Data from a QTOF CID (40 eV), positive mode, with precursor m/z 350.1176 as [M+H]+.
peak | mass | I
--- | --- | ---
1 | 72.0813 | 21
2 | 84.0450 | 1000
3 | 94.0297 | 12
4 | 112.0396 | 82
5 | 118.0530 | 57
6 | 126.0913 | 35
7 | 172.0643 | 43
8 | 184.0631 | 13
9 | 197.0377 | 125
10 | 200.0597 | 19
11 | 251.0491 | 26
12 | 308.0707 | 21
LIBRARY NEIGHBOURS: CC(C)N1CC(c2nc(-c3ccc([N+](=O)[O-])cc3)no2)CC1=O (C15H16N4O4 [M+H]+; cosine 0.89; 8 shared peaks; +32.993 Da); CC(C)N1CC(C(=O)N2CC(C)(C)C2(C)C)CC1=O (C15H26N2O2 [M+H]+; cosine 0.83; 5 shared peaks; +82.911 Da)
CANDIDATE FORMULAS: C12H22ClF2NO6 (-0.1 ppm), C16H19N3O4S (+2.0 ppm), C13H26ClF2NOS2 (-2.6 ppm), C11H17ClF5N5 (+3.0 ppm); 86 CHNOPSFCl formulas within 10 ppm
FORMULA: C16H19N3O4S
RDBE: 9
SMILES: CC(C)N1CC(c2nc(-c3ccc(S(C)(=O)=O)cc3)no2)CC1=O
NAME: 4-[3-(4-methanesulfonylphenyl)-1,2,4-oxadiazol-5-yl]-1-(propan-2-yl)pyrrolidin-2-one
